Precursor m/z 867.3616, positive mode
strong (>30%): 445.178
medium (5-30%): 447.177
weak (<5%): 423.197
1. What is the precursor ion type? [2M+Na]+
2. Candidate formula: C21H30N2O5S
3. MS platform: Bruker timsTOF Pro 2
4. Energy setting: 20 eV
5. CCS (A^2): 284.0
